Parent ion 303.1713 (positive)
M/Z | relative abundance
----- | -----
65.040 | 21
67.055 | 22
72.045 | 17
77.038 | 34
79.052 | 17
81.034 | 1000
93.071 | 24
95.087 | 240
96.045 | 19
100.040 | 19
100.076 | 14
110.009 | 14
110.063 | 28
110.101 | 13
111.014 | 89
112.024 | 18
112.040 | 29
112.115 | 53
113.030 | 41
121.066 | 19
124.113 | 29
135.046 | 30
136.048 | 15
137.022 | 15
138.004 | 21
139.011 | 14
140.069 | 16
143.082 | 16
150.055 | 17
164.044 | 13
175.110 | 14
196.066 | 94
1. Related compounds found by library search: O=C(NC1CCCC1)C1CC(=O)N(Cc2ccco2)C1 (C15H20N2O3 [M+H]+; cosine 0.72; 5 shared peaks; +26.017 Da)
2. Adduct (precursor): [M+H]+
3. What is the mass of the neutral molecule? 302.1630
4. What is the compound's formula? C17H22N2O3
5. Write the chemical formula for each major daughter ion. 112.115 C7H14N+, 95.087 C7H11+, 81.034 C5H5O+
6. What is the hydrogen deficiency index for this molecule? 8
7. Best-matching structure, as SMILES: O=C(NC(C1CC1)C1CC1)C1CC(=O)N(Cc2ccco2)C1
8. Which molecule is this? N-(dicyclopropylmethyl)-1-[(furan-2-yl)methyl]-5-oxopyrrolidine-3-carboxamide
9. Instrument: Bruker timsTOF Pro 2
10. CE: 40 eV
11. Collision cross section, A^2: 166.5
